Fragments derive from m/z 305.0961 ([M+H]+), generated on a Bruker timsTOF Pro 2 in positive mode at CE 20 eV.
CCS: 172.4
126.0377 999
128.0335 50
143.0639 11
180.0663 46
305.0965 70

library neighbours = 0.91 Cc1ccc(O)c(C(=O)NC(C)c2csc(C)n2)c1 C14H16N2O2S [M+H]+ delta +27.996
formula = C15H16N2O3S
fragments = 180.0663 C9H10NO3+, 126.0377 C6H8NS+
groups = carboxylic acid; amide; benzene ring; thiazole
smiles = CC(C)(NC(=O)Cc1ccc(C(=O)O)cc1)c1nccs1
